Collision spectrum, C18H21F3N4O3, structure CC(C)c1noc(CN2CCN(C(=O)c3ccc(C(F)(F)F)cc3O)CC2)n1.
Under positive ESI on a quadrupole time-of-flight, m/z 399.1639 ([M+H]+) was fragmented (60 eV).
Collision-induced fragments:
99.0923:100 189.0168:96 161.0216:29 70.0658:11 84.0686:11 113.0199:3 232.0594:2 133.0265:2
CCS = 198.9
